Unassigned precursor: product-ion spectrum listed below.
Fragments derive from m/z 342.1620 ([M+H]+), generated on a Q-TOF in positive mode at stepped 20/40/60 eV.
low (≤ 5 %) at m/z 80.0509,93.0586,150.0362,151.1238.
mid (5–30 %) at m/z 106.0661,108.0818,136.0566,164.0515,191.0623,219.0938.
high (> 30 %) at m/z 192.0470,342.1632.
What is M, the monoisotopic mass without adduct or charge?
341.1540
What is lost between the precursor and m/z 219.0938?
C7H9NO
Provide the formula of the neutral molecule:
C19H20FN3O2
Rings/DBs:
11
Predicted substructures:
amide; lactam; benzene ring; pyridine; aryl fluoride
Compound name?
N-ethyl-7-fluoro-2-oxo-N-[1-(pyridin-3-yl)ethyl]-1,2,3,4-tetrahydroquinoline-6-carboxamide
Putative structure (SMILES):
CCN(C(=O)c1cc2c(cc1F)NC(=O)CC2)C(C)c1cccnc1
